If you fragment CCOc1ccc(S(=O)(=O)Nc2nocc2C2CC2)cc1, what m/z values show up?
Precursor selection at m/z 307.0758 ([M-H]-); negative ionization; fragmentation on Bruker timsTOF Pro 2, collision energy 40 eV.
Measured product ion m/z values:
strong (>30%): 185.0283 155.9891 121.0661 108.0223
medium (5-30%): 92.0276 63.9636
weak (<5%): 93.0350
